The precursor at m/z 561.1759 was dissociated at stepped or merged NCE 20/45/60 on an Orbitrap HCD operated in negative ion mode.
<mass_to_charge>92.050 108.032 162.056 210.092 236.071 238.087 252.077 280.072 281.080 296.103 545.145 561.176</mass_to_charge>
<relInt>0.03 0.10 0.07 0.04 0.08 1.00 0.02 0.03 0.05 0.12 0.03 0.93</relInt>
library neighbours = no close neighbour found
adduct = [M-H]-
candidate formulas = C24H32F6O6S (+1.4 ppm), C17H35N6O11PS (+1.7 ppm), C15H29F6N8O6P (-3.6 ppm), C32H26N4O6 (-3.7 ppm), C19H27F5N6O8 (+3.8 ppm); 323 CHNOPSFCl formulas within 5 ppm
formula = C32H26N4O6
smiles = c1cnc2cc(OC)c(OC)cc2c1Oc1ccc(NC(=O)c2cc3c(n(-c4ccccc4)c2=O)CCCC3=O)nc1
